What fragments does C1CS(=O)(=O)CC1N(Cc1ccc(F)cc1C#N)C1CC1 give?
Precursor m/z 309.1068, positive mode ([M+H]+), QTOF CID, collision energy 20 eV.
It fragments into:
large (> 30 %): 134.0409, 309.1076
medium (5–30 %): 164.0875, 191.0987
small (≤ 5 %): 174.0600, 175.0669
Collision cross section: 164.6
